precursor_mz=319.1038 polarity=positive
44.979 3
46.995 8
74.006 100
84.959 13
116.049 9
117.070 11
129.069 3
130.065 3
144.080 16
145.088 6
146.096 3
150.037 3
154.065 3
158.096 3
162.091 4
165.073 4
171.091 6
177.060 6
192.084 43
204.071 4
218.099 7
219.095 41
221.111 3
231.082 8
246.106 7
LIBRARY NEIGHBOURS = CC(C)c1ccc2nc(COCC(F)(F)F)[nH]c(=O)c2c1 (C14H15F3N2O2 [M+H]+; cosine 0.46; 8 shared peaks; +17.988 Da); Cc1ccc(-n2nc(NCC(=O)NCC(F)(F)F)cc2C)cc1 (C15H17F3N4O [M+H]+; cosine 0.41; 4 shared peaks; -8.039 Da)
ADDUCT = [M+H]+
NEUTRAL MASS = 318.0973
CANDIDATE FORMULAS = C15H18N4S2 (-2.4 ppm), C9H15ClN8O3 (+3.0 ppm), C16H21Cl2FO (+3.7 ppm), C15H21ClFO2P (+4.2 ppm), C13H18O9 (+4.5 ppm); 33 CHNOPSFCl formulas within 5 ppm
FORMULA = C15H18N4S2
PRECURSOR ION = C15H19N4S2+
SMILES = CSc1nncc(-c2cc3c(c(SC)n2)CCCCC3)n1
INSTRUMENT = Orbitrap ID-X
COLLISION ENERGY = NCE 60%
